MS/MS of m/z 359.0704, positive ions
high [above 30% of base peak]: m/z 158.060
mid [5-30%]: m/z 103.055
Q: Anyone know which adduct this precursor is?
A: [M+H]+
Q: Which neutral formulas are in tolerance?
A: C17H14N2O5S (+2.2 ppm), C10H18ClF3O8 (-3.1 ppm), C12H12F2N6O3S (-7.9 ppm); 144 CHNOPSFCl formulas within 10 ppm
Q: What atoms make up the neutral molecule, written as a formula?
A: C17H14N2O5S
Q: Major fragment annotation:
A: 158.060 C10H8NO+
Q: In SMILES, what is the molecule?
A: NS(=O)(=O)c1ccc(C(=O)OCc2ncc(-c3ccccc3)o2)cc1
Q: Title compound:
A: (5-phenyl-1,3-oxazol-2-yl)methyl 4-sulfamoylbenzoate
Q: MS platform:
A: Bruker timsTOF Pro 2
Q: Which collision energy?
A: 20 eV
Q: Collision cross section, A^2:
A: 193.1
